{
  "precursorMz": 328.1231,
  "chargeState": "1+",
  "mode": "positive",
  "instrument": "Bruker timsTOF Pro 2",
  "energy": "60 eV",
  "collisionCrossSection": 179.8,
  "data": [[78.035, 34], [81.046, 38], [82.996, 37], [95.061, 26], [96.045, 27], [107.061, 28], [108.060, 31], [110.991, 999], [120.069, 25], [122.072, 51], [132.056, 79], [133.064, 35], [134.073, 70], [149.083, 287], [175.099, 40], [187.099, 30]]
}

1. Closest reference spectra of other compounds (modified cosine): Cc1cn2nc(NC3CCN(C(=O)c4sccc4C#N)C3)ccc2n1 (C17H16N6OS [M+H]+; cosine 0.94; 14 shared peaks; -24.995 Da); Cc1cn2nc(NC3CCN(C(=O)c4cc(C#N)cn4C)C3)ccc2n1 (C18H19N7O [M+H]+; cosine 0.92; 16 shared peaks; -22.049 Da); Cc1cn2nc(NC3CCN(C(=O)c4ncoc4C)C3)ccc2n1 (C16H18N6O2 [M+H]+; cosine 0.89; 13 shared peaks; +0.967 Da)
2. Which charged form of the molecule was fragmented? [M+H]+
3. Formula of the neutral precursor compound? C16H17N5OS
4. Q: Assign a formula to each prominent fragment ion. 149.083 C7H9N4+, 132.056 C7H6N3+, 110.991 C5H3OS+
5. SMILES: Cc1cn2nc(NC3CCN(C(=O)c4cccs4)C3)ccc2n1
